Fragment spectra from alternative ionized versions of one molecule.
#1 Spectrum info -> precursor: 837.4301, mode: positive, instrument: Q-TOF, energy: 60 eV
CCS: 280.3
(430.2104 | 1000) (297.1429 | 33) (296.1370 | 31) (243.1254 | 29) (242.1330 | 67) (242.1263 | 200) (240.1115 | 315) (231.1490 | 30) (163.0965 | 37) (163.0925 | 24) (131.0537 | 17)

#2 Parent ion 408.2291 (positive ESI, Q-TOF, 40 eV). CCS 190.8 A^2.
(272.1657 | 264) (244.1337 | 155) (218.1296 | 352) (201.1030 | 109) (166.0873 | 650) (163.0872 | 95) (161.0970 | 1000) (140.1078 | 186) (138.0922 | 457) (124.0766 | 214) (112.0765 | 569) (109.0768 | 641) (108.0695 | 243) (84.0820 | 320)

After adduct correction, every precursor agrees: 407.2204 from 837.4301 as [2M+Na]+, 407.2218 from 408.2291 as [M+H]+.
Predicted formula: C24H29N3O3. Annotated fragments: from the [M+H]+ precursor, 166.0873 C9H12NO2+, 161.0970 C11H13O+, 138.0922 C8H12NO+, 112.0765 C6H10NO+, 109.0768 C6H9N2+. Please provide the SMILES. Cc1ccc(NC(=O)C2CCCN(C(=O)C(C)Oc3ccc4c(c3)CCC4)C2)nc1.
